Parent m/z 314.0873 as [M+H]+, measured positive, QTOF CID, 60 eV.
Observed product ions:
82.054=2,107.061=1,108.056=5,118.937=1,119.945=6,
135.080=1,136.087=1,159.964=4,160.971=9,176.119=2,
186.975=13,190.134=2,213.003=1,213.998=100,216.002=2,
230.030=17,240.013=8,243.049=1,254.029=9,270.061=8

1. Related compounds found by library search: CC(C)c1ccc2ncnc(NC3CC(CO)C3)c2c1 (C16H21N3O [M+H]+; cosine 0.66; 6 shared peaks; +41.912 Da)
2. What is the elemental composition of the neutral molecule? C13H20BrN3O
3. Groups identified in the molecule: alcohol, pyrimidine, aryl bromide
4. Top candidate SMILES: Cc1nc(C(C)C)nc(NCC2CC(O)C2)c1Br
